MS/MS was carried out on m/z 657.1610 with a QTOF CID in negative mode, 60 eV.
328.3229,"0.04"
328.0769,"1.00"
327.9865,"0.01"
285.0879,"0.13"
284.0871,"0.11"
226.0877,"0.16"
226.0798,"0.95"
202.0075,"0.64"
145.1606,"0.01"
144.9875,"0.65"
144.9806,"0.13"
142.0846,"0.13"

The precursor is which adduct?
[2M-H]-
Neutral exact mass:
329.0830
Formula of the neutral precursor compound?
C15H17ClFNO4
Q: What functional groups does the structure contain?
carboxylic acid; amide; benzene ring; pyrrolidine; aryl fluoride; aryl chloride
Structure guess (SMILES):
CC1CN(C(=O)COc2ccc(F)c(Cl)c2)CC1(C)C(=O)O
